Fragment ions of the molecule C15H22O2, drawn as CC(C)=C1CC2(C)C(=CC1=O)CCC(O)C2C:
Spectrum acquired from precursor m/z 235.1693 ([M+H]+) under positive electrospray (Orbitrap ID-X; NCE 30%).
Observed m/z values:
95.0855 999 C7H11+
123.0805 755 C8H11O+
217.1592 651 C15H21O+
235.1698 552 C15H23O2+
161.0963 480 C11H13O+
137.0963 409 C9H13O+
147.0806 402 C10H11O+
175.1121 336 C12H15O+
